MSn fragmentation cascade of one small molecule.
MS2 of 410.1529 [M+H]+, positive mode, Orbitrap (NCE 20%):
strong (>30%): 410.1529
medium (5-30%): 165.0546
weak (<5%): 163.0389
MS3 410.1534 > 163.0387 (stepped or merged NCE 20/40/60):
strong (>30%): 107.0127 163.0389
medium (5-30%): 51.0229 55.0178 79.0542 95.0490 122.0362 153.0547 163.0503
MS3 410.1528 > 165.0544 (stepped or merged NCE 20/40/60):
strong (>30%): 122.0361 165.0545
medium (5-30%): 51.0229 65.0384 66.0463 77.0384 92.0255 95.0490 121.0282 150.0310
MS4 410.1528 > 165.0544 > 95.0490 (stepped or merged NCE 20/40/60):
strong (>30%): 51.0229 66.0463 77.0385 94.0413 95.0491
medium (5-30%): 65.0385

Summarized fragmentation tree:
C22H24N3O3S+ -(C13H17N3S)-> C9H7O3+
C22H24N3O3S+ -(C13H15N3S)-> C9H9O3+ -(C3H2O2)-> C6H7O+
1. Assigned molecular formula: C22H23N3O3S
2. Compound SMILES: COc1cccc(C(=O)Nc2c3c(nn2-c2cc(C)cc(C)c2)CSC3)c1OC
